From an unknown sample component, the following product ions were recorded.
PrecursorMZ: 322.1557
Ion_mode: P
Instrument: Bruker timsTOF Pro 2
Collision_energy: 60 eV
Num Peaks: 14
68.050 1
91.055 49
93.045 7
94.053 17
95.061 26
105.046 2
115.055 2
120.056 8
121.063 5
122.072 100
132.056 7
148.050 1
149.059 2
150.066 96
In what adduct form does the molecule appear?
[M+H]+
State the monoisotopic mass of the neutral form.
321.1477
What's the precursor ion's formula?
C19H20N3O2+
Annotate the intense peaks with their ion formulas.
150.066 C7H8N3O+; 132.056 C7H6N3+; 122.072 C6H8N3+; 120.056 C6H6N3+; 95.061 C5H7N2+; 94.053 C5H6N2+; 93.045 C5H5N2+; 91.055 C7H7+
Fragment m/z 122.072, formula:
C6H8N3+
Product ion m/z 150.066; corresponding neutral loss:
C12H12O
Are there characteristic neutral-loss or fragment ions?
91.055 = benzyl/tropylium
What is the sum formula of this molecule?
C19H19N3O2
Unsaturation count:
12
List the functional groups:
amide, lactam, benzene ring, pyridine
Q: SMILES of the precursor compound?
O=C1CN(C(=O)CC2CC2Cc2ccccc2)c2ccncc2N1
